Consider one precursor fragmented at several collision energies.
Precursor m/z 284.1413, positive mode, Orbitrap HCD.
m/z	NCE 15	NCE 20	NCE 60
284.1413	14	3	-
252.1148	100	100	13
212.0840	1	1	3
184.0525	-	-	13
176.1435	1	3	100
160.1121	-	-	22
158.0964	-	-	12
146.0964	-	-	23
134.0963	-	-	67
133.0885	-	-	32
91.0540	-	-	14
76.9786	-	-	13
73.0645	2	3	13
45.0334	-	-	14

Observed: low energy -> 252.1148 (C14H19ClNO+) base peak; high energy -> 176.1435 (C12H18N+) base peak.
Q: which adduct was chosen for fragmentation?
[M+H]+
For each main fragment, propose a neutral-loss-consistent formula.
252.1148 C14H19ClNO+; 184.0525 C9H11ClNO+; 176.1435 C12H18N+; 160.1121 C11H14N+; 158.0964 C11H12N+; 146.0964 C10H12N+; 134.0963 C9H12N+; 133.0885 C9H11N+
Formula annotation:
C15H22ClNO2
Give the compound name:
Metolachlor
Candidate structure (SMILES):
CCc1cccc(C)c1N(C(=O)CCl)C(C)COC
